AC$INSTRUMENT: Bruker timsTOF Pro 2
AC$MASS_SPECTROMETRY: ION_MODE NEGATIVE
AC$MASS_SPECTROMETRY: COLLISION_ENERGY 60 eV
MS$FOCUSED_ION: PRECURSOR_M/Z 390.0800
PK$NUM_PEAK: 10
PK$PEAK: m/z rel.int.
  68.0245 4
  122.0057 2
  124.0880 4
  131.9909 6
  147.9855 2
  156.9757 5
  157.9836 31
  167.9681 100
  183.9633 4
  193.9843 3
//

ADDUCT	[M-H]-
FORMULA	C17H18ClN5O2S
SMILES	O=C1Nc2cc(Cl)ccc2SC1CC(=O)N1CCC(n2cncn2)CC1
